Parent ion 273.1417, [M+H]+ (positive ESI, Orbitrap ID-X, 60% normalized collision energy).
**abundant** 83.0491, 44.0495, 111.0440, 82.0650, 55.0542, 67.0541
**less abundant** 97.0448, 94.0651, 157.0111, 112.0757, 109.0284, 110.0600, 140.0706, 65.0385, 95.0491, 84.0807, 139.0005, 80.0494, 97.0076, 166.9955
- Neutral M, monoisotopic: 272.1336
- Major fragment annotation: 65.0385 C5H5+, 55.0542 C4H7+, 44.0495 C2H6N+
- m/z 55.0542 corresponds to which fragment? C4H7+
- Give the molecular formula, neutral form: C13H18F2N2O2
- Substructures: amide, secondary amine, pyrrolidine
- Give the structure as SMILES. O=C(NC1CC2(C1)CC2(F)F)C12CNCC1COC2
